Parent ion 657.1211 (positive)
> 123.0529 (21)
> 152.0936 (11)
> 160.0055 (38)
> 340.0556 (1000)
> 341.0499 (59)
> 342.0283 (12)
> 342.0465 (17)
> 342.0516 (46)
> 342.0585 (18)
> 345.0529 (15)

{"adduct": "[2M+Na]+", "formula": "C15H15N3OS2", "groups": "amide; thioether; benzene ring; imidazole; thiazole", "smiles": "O=C(Cc1cn2ccsc2n1)NCCSc1ccccc1", "instrument": "Bruker timsTOF Pro 2", "collision_energy": "60 eV", "ccs": "245.4"}
